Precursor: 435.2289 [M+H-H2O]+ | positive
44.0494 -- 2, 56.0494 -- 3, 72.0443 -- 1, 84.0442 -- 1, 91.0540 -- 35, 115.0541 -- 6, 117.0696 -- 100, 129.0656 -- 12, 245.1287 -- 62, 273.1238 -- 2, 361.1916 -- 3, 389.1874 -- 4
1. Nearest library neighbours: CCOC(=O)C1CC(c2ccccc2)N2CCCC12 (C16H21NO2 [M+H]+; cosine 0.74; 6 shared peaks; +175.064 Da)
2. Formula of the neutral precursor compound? C26H32N2O5
3. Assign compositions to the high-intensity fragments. 245.1287 C14H17N2O2+; 129.0656 C5H9N2O2+; 117.0696 C9H9+; 115.0541 C9H7+; 91.0540 C7H7+
4. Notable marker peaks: 91.0540 = benzyl/tropylium
5. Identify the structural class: Organic acids and derivatives > Peptidomimetics > Peptoid-peptide hybrids
6. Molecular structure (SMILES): c1cccc(CCC(NC(C)C(=O)N(CC(=O)O)C2Cc3ccccc3C2)C(=O)OCC)c1
7. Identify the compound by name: Delapril
8. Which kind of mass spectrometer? Orbitrap ID-X
9. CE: merged NCE 20/30/60
